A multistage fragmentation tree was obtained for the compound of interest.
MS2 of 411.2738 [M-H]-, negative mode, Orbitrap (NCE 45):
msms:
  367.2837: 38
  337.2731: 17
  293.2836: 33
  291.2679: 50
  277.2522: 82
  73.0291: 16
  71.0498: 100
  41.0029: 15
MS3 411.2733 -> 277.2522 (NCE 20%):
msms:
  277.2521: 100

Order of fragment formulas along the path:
C23H39O6- -(C4H6O5)-> C19H33O-
1. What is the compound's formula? C23H40O6
2. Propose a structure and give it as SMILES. C(C(C)CC(C)C(C)O)C(CO)CC(C)C=C(C)C=C(CC(C)C(=O)O)C(=O)O
3. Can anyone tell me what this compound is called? (2Z)-2-[(E)-11-hydroxy-6-(hydroxymethyl)-2,4,8,10-tetramethyldodec-2-enylidene]-4-methylpentanedioic acid
